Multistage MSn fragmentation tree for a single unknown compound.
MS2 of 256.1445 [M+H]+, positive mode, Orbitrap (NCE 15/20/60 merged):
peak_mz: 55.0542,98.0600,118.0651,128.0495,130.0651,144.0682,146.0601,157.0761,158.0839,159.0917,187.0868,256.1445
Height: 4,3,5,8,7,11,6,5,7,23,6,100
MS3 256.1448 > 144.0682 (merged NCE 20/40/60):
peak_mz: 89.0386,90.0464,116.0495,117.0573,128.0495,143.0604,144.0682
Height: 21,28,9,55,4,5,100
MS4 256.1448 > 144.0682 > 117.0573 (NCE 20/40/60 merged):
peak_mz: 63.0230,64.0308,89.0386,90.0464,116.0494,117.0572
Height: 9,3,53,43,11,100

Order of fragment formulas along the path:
C15H18N3O+ -(C6H10NO)-> C9H8N2+ -(CHN)-> C8H7N+
{"formula": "C15H17N3O", "smiles": "CNc1cc(C(=O)N2CCCC2)c2ccccc2n1"}
